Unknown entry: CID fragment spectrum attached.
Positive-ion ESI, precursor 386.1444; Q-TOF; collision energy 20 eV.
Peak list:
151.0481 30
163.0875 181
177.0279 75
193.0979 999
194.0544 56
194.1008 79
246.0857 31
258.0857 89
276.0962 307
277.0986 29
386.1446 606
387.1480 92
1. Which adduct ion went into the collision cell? [M+H]+
2. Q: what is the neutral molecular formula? C16H18F3N5O3
3. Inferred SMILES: O=C(NC1(c2nc(C3CC3)no2)CCOCC1)c1ccnn1CC(F)(F)F
